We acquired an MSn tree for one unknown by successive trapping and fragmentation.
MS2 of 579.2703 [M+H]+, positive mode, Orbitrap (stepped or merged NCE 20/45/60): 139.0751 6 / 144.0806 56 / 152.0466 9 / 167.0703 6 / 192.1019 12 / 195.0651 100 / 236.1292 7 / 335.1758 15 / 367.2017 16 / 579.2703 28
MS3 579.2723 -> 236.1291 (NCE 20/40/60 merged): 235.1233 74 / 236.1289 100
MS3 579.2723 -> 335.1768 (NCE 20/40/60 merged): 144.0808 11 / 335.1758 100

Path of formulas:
C32H39N2O8+ -(C19H21NO5)-> C13H18NO3+
C32H39N2O8+ -(C11H16O6)-> C21H23N2O2+
formula: C32H38N2O8
class: Alkaloids and derivatives / Yohimbine alkaloids
np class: Alkaloids / Tryptophan alkaloids / Yohimbine-like alkaloids
name: Deserpidine
smiles: COC1C(OC(=O)c2cc(OC)c(OC)c(OC)c2)CC2CN3CCc4c([nH]c5ccccc45)C3CC2C1C(=O)OC
